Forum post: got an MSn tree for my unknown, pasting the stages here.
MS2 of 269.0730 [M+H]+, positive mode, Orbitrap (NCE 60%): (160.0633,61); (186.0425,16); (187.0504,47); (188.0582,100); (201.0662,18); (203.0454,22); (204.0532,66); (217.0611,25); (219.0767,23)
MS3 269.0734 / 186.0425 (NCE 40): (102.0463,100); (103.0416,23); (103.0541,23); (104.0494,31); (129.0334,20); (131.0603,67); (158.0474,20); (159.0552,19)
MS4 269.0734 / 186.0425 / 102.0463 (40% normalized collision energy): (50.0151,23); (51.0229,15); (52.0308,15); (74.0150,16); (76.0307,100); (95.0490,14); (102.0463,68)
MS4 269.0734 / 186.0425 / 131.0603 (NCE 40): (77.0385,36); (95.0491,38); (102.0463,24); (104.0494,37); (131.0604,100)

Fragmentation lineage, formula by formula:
C12H11F2N2O3+, minus C2H5F2O gives C10H6N2O2+
{"formula": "C12H10F2N2O3", "class": "Pyridazines and derivatives", "name": "zardaverine", "smiles": "COc1cc(-c2ccc(=O)[nH]n2)ccc1OC(F)F"}
